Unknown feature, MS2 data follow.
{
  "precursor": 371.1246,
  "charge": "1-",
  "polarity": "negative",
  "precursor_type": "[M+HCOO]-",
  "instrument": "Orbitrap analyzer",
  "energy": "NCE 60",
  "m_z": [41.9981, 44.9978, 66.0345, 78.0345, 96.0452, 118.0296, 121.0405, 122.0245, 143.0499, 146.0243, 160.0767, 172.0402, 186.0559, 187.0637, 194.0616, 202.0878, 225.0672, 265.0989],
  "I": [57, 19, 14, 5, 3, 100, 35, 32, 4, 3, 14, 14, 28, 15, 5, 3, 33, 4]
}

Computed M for [M+HCOO]-: 371.1246 - 44.9982 = 326.1264
27 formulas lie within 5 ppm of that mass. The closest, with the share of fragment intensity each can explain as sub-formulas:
C18H18N2O4 -0.8 ppm, 100%
C11H18N8O2S -2.9 ppm, 100%
C19H19FN2S +3.4 ppm, 100%
C11H15FN8O3 +3.9 ppm, 100%
C19H14N6 -4.9 ppm, 100%
Fragment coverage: C18H18N2O4 equals C19H14N6. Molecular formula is C18H18N2O4 (-0.8 ppm, RDBE 11).
Consistent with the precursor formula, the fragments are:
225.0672 C13H9N2O2-, loss of C6H10O4
187.0637 C11H9NO2-, loss of C8H10NO4
186.0559 C11H8NO2-, loss of C8H11NO4
122.0245 C6H4NO2-, loss of C13H15NO4
121.0405 C6H5N2O-, loss of C13H14O5
118.0296 C7H4NO-, loss of C12H15NO5
66.0345 C4H4N-, loss of C15H15NO6
44.9978 CHO2-, loss of C18H18N2O4
41.9981 CNO-, loss of C18H19NO5; cyanate
All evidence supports C18H18N2O4 with the connectivity COc1ccc(C(NC(=O)c2cc(C(=O)O)ccn2)C2CC2)cc1.
